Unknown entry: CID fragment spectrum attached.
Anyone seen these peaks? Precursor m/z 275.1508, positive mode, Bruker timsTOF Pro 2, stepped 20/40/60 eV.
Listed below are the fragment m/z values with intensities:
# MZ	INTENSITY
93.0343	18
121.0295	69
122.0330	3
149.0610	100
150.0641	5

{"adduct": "[M+H]+", "formula": "C14H18N4O2", "smiles": "CCOc1ccc(C(=O)N(C)Cc2ncnn2C)cc1"}
